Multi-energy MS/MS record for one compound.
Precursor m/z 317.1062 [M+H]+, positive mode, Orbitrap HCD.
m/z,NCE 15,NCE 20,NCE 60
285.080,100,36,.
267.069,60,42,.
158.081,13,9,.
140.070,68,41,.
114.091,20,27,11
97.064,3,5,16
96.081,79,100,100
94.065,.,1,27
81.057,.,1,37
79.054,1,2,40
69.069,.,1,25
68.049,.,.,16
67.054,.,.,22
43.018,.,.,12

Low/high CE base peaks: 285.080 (C13H15ClFN2O2+) / 96.081 (C6H10N+).
Question: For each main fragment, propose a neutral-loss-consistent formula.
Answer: 285.080 C13H15ClFN2O2+, 267.069 C13H13ClFN2O+, 158.081 C7H12NO3+, 140.070 C7H10NO2+, 114.091 C6H12NO+, 97.064 C6H9O+, 96.081 C6H10N+, 94.065 C6H8N+
Question: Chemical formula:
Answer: C14H18ClFN2O3
Question: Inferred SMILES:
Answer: COC1(CO)CCN(C(=O)Nc2cccc(F)c2Cl)CC1
